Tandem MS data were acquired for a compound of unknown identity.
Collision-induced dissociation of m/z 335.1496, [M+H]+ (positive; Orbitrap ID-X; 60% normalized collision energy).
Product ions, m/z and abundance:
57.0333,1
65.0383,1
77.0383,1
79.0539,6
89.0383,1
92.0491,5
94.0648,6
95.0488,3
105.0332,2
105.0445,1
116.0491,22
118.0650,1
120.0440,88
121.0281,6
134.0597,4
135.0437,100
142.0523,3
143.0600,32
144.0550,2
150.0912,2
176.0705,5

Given [M+H]+, one obtains M = 335.1496 - 1.0073 = 334.1423 Da.
Candidate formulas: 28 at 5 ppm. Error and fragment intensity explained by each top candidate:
C9H16F2N10O2 -0.8 ppm, 89%
C19H18N4O2 -2.0 ppm, 100%
C10H20FN8O2P -2.3 ppm, 89%
The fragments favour C19H18N4O2 (-2.0 ppm; RDBE 13).
Assign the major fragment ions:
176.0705 C10H10NO2+, loss of C9H9N3
143.0600 C9H7N2+, loss of C10H12N2O2
120.0440 C7H6NO+, loss of C12H13N3O
116.0491 C8H6N+, loss of C11H13N3O2
94.0648 C6H8N+, loss of C13H11N3O2
92.0491 C6H6N+, loss of C13H13N3O2
79.0539 C6H7+, loss of C13H12N4O2
Which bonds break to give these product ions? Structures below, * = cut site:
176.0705 *C(=O)c1ccc(NC(=O)CC)cc1
143.0600 *N=Cc1c[nH]c2ccccc12
116.0491 *c1c[nH]c2ccccc12
94.0648 *Nc1ccc(*)cc1
Assigned: N-(4-{[2-(1H-indol-3-ylmethylene)hydrazino]carbonyl}phenyl)propanamide / C19H18N4O2 / CCC(=O)Nc1ccc(C(=O)NN=Cc2c[nH]c3ccccc23)cc1
